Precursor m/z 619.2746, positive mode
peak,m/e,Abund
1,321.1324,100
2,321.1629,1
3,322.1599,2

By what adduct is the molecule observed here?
[2M+Na]+
Formula:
C16H18N4O2
MS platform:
Bruker timsTOF Pro 2
Collision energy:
20/40/60 eV combined
Collision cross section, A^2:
246.1
